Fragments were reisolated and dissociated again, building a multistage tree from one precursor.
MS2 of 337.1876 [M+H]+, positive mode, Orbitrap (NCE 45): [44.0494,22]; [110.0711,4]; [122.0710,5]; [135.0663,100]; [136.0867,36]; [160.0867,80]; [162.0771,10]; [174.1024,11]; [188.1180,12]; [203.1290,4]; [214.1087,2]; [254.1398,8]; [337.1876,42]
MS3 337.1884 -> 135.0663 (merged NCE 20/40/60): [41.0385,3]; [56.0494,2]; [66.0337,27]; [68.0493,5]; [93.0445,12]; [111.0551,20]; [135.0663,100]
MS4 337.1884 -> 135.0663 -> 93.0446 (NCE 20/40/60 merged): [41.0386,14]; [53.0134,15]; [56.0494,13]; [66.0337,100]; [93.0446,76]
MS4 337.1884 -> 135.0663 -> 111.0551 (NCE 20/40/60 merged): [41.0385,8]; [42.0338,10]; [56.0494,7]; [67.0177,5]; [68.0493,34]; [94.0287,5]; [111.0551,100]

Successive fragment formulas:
C17H21N8+ -(C11H14N4)-> C6H7N4+ -(CH2N2)-> C5H5N2+
Formula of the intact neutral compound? C17H20N8. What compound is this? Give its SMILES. Cc1ccnc(N2CC3CN(c4cc(C)nc5ncnn45)CC3C2)n1.
